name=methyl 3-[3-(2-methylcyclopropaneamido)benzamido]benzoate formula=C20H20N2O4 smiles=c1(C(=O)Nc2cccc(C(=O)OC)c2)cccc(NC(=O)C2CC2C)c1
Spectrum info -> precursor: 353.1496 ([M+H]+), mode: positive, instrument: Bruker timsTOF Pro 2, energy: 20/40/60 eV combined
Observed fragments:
s [>30%]: 321.1239 [C19H17N2O3+],202.0867 [C12H12NO2+],83.0495 [C5H7O+]
m [5-30%]: 271.1079 [C15H15N2O3+],239.0817 [C14H11N2O2+],146.0240 [C8H4NO2+],120.0450 [C7H6NO+],92.0498 [C6H6N+]
Ion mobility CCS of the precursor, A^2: 194.4
